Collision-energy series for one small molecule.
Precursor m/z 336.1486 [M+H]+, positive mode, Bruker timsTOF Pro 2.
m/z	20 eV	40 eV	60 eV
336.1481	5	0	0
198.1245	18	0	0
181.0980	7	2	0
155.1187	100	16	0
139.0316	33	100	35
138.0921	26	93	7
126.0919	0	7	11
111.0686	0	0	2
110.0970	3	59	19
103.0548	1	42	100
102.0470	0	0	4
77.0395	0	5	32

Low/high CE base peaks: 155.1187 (C8H15N2O+) / 103.0548 (C8H7+).
What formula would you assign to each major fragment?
198.1245 C9H16N3O2+; 155.1187 C8H15N2O+; 139.0316 C8H8Cl+; 138.0921 C8H12NO+; 126.0919 C7H12NO+; 110.0970 C7H12N+; 103.0548 C8H7+; 77.0395 C6H5+
Identify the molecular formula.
C17H22ClN3O2
Which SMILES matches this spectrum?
CC(NC(=O)NCc1nc(C(C)(C)C)co1)c1ccc(Cl)cc1
Identity:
3-[(4-tert-butyl-1,3-oxazol-2-yl)methyl]-1-[(1R)-1-(4-chlorophenyl)ethyl]urea
